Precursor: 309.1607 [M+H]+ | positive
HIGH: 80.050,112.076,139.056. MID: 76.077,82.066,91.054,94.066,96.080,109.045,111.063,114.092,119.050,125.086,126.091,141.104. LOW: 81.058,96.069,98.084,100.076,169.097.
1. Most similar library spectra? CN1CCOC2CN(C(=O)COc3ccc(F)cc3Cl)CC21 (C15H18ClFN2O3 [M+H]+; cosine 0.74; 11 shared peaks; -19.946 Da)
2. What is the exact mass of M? 308.1536
3. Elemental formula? C16H21FN2O3
4. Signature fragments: 109.045 = fluorobenzyl
5. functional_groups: amide, tertiary amine, benzene ring, morpholine, pyrrolidine, aryl fluoride
6. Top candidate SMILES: Cc1ccc(F)c(OCC(=O)N2CC3OCCN(C)C3C2)c1
7. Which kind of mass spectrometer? Bruker timsTOF Pro 2
8. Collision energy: 40 eV
9. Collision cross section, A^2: 167.9
